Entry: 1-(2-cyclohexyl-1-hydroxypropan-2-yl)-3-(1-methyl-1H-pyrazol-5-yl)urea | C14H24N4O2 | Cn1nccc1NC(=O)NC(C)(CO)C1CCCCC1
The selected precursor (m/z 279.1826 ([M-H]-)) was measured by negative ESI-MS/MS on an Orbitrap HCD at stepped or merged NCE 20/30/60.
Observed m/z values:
dominant (above 30% of base peak): 96.056; 182.118. intermediate (5-30%): 41.998; 81.033; 279.182.
